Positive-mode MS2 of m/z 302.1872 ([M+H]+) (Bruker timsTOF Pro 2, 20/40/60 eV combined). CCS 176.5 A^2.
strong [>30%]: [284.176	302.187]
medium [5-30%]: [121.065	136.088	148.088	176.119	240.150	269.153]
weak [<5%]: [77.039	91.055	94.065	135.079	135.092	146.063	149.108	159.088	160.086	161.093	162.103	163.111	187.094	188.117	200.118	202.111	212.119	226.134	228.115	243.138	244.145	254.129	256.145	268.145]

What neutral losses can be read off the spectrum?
H2O (water) to 284.176
Assigned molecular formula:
C17H23N3O2
Which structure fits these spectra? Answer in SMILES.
COc1ccc(Cc2c(C)nc(NCC(C)O)nc2C)cc1
